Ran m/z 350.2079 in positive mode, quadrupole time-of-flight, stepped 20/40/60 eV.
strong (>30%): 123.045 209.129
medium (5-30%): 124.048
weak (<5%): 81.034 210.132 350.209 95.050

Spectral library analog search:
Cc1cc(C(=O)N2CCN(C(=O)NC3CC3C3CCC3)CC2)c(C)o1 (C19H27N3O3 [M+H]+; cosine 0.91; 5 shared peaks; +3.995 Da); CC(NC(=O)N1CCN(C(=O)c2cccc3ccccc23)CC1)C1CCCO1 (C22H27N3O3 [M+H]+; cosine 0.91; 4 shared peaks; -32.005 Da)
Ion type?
[M+H]+
Provide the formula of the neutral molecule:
C18H27N3O4
Substructures:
amide, alcohol, urea, piperazine, furan
Which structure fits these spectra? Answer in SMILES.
Cc1cc(C(=O)N2CCN(C(=O)NC3CCC(O)CC3)CC2)c(C)o1
